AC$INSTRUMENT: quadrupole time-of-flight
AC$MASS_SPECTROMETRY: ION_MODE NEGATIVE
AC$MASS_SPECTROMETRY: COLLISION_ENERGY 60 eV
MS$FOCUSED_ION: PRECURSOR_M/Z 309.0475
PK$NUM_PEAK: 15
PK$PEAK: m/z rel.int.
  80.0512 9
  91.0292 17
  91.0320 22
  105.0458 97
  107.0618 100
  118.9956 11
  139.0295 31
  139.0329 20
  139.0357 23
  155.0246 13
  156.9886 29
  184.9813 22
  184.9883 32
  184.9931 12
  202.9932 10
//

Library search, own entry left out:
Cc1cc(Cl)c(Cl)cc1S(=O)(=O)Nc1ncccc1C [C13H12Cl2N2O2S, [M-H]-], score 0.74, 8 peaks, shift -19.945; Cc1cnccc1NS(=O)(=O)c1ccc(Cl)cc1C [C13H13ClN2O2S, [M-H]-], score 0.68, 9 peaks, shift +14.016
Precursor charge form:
[M-H]-
What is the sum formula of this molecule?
C14H15ClN2O2S
Give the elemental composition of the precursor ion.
C14H14ClN2O2S-
Which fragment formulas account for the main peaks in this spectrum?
156.9886 C7H6ClS-; 118.9956 C7H3S-; 107.0618 C6H7N2-; 105.0458 C6H5N2-; 91.0292 C5H3N2-
In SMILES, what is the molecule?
Cc1cc(S(=O)(=O)Nc2ncccc2C)c(C)cc1Cl
